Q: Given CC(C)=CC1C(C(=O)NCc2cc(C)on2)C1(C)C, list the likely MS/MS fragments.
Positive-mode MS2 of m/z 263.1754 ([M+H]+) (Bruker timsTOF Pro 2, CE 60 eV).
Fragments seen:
m/z 66.0473: 5%, 67.0547: 10%, 77.0399: 48%, 79.0548: 95%, 81.0708: 100%, 91.0544: 40%, 93.0702: 43%, 94.0426: 9%, 95.0859: 5%, 107.0502: 7%, 107.0867: 8%, 108.0578: 12%, 108.0938: 20%, 121.0658: 13%, 121.1033: 6%, 123.1183: 8%.
